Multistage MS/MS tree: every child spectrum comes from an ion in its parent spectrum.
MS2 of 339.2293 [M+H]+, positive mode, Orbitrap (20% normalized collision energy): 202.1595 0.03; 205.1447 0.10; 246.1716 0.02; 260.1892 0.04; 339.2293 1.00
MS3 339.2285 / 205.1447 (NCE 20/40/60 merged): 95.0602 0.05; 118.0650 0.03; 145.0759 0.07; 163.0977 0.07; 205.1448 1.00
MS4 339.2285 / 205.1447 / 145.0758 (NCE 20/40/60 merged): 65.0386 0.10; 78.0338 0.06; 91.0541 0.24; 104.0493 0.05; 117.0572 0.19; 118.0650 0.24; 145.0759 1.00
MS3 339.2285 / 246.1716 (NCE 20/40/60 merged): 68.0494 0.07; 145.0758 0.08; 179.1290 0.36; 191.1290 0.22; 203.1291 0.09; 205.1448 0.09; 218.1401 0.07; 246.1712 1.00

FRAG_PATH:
C19H27N6+, minus C8H10N2 gives C11H17N4+, minus C2H8N2 gives C9H9N2+
C19H27N6+, minus C6H7N gives C13H20N5+
formula	C19H26N6
smiles	Cc1cc(N2CCCC2)nc(N2CCN(Cc3cccnc3)CC2)n1
